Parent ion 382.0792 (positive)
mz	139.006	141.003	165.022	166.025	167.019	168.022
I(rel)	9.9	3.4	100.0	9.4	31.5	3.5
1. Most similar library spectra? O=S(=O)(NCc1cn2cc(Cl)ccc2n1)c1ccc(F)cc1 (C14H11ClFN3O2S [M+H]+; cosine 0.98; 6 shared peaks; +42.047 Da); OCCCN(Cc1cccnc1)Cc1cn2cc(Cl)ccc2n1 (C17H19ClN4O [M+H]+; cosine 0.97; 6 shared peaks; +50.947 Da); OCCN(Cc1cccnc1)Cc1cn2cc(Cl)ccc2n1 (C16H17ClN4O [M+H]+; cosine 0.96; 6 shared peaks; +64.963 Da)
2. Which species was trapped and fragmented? [M+H]+
3. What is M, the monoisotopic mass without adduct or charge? 381.0714
4. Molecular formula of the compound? C17H17ClFN3O2S
5. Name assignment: N-({6-chloroimidazo[1,2-a]pyridin-2-yl}methyl)-4-fluoro-N-propylbenzene-1-sulfonamide
6. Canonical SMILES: CCCN(Cc1cn2cc(Cl)ccc2n1)S(=O)(=O)c1ccc(F)cc1
7. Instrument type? Bruker timsTOF Pro 2
8. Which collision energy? 40 eV
9. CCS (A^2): 185.9
